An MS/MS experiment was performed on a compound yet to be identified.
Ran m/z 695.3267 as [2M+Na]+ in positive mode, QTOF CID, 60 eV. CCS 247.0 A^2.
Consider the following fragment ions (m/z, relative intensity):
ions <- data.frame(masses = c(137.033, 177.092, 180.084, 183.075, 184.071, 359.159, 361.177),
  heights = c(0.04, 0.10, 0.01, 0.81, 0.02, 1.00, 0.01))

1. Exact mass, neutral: 336.1685
2. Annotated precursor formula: C34H48N4NaO10+
3. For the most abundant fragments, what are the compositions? 359.159 C17H24N2NaO5+; 183.075 C6H12N2NaO3+; 177.092 C11H13O2+; 137.033 C4H6N2NaO2+
4. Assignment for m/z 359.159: C17H24N2NaO5+
5. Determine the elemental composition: C17H24N2O5
6. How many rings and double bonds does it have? 7
7. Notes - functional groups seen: amide, carbamate, benzene ring
8. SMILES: CCOC(=O)NCCC(=O)NC(C)(C)c1ccc2c(c1)OCCO2
